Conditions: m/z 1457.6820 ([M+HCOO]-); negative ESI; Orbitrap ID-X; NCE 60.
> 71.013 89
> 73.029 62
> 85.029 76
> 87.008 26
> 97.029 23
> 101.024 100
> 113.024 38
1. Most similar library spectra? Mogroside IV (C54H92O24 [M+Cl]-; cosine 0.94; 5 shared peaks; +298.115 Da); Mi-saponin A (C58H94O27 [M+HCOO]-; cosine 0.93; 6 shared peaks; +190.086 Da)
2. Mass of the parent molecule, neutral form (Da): 1412.6824
3. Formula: C66H108O32
4. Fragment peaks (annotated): 113.024 C5H5O3-, 101.024 C4H5O3-, 85.029 C4H5O2-, 73.029 C3H5O2-, 71.013 C3H3O2-
5. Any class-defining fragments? 113.024 = hexuronic-acid or hexose ring fragment
6. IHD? 13
7. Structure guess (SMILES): C1(CO)OC(OC2C(O)C(CO)OC(OC3CCC4(C)C(CCC5(C)C4CC=C4C6CC(C)(C)CCC6(C(=O)OC6OC(COC7OC(CO)C(OC8OC(C)C(OC9OC(CO)C(O)C(O)C9O)C(O)C8O)C(O)C7O)C(O)C(O)C6O)CCC45C)C3(C)C)C2O)C(O)C(O)C1O
